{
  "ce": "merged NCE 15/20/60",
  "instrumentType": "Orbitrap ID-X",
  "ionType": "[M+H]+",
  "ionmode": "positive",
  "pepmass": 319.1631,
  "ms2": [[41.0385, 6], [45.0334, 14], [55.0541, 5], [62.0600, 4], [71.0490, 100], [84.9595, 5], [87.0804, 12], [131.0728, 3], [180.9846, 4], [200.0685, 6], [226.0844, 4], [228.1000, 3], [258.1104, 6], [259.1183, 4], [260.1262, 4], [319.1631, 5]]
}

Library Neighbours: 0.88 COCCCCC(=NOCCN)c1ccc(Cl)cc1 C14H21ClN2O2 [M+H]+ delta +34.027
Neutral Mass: 318.1555
Formula: C15H21F3N2O2
Class: Benzene and substituted derivatives / Trifluoromethylbenzenes
Smiles: COCCCCC(=NOCCN)c1ccc(C(F)(F)F)cc1
Name: fluvoxamine
